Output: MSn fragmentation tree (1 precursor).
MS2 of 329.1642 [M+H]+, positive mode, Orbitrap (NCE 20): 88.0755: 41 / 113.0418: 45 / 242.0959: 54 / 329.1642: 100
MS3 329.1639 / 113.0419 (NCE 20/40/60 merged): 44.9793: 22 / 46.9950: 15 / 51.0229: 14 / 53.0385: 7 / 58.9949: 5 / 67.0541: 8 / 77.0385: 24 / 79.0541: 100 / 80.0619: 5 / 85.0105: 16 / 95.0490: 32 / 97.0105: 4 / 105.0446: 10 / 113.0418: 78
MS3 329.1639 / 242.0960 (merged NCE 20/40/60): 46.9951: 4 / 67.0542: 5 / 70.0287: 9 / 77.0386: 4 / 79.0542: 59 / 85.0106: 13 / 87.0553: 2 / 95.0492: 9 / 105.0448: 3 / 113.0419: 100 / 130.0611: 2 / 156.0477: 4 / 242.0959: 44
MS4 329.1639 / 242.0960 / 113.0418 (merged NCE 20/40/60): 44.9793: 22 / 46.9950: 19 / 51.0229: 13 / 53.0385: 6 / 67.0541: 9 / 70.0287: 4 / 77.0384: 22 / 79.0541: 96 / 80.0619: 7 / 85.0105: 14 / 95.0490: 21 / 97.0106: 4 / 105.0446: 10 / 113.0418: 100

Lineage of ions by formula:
C14H25N4O3S+, minus C8H16N4O3 gives C6H9S+
C14H25N4O3S+, minus C4H9NO gives C10H16N3O2S+, minus C4H7N3O2 gives C6H9S+
- Which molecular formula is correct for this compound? C14H24N4O3S
- Give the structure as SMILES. O=C1NCCN1C(=O)NCC1(N2CCOCC2)CCSCC1
